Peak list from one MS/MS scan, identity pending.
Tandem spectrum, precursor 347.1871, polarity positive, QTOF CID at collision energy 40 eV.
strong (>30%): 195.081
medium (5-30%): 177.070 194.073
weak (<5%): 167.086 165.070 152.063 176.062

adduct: [M+H]+
formula: C21H22N4O
smiles: O=C(c1ccccc1Cc1ccccc1)N1CCC(n2ccnn2)CC1
